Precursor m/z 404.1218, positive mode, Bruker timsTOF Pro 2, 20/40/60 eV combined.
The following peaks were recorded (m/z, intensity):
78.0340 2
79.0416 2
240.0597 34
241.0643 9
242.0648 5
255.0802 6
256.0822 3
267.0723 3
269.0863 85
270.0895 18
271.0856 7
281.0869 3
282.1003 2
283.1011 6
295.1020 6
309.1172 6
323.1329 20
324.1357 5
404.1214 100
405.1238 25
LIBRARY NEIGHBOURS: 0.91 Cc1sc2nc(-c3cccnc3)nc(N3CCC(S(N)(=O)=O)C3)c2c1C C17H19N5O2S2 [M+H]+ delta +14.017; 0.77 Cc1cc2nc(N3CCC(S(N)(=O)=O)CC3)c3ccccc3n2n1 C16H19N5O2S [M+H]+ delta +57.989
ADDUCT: [M+H]+
FORMULA: C18H21N5O2S2
FRAGMENTS: 323.1329 C18H19N4S+; 309.1172 C17H17N4S+; 283.1011 C15H15N4S+; 269.0863 C14H13N4S+; 240.0597 C13H10N3S+
SMILES: C1CN(c2nc(-c3cccnc3)nc3sc(C)c(C)c23)CCC1S(N)(=O)=O
